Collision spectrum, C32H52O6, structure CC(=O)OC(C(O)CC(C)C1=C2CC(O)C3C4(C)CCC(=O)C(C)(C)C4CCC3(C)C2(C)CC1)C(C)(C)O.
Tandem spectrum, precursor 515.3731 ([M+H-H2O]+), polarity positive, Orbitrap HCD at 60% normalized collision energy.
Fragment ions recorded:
95.0853 0.57 "C7H11+" | 105.0696 0.59 "C8H9+" | 107.0853 1.00 "C8H11+" | 109.1009 0.53 "C8H13+" | 119.0853 0.64 "C9H11+" | 121.1010 0.82 "C9H13+" | 133.1010 0.82 "C10H13+" | 145.1010 0.58 "C11H13+"
